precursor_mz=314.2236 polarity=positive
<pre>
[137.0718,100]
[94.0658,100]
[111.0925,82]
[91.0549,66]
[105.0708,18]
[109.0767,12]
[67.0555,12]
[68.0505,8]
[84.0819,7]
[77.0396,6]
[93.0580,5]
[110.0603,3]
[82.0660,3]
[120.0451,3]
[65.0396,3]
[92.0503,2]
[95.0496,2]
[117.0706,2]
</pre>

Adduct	[M+H]+
Formula	C19H27N3O
Fragments	137.0718 C7H9N2O+, 111.0925 C6H11N2+, 94.0658 C6H8N+
Diagnostic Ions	91.0549 = benzyl/tropylium, 84.0819 = tetrahydropyridinium (piperidine type), 77.0396 = phenyl
Groups	nitrile, urea, benzene ring, piperidine
Smiles	C(=O)(NCC(Cc1ccccc1)C(C)C)N1CCC(C#N)CC1
Instrument	Bruker timsTOF Pro 2
Collision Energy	40 eV
Ccs	177.4
